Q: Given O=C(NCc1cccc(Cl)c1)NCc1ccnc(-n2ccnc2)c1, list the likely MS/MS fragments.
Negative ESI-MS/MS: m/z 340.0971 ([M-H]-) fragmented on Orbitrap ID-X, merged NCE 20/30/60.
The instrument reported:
msms = [(67.0297, 0.79), (135.9960, 0.28), (138.0118, 0.26), (144.0564, 0.84), (166.0067, 1.00), (173.0835, 0.23), (199.0628, 0.94), (340.0978, 0.78)]
